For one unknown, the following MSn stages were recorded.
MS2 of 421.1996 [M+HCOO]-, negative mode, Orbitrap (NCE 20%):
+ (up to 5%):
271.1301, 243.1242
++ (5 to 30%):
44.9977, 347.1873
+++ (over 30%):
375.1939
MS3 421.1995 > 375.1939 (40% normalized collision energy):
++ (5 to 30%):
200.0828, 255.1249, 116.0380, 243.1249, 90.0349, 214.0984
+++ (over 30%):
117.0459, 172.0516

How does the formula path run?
C22H25N6O3- -(CH2O2)-> C21H23N6O-
Assigned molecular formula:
C21H24N6O
Candidate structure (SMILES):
O=C(NCC1CCN(CCc2ccccc2)C1)c1ccc(-n2cnnn2)cc1
